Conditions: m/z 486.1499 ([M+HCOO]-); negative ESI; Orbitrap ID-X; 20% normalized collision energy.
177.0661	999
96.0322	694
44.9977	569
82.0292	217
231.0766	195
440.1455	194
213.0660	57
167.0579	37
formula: C22H23N3O7
fragments: 177.0661 C9H9N2O2-; 96.0322 C4H4N2O-; 82.0292 C4H4NO-
smiles: COc1cc(NC(=O)C2C3C=CC4(CN(c5cc(C)on5)C(=O)C24)O3)cc(OC)c1OC
